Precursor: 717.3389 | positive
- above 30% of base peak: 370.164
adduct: [2M+Na]+
neutral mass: 347.1746
formula: C20H21N5O
fragments: 370.164 C20H21N5NaO+
instrument: Bruker timsTOF Pro 2
collision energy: 20/40/60 eV combined
ccs: 275.0
